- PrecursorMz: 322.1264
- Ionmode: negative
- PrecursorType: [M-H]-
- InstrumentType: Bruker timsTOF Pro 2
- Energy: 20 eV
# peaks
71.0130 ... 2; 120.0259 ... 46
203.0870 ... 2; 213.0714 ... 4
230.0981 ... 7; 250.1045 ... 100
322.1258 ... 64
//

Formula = C17H19F2NO3
Smiles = O=C(O)CCN(Cc1cccc(F)c1F)C(=O)C1C2CCCC21
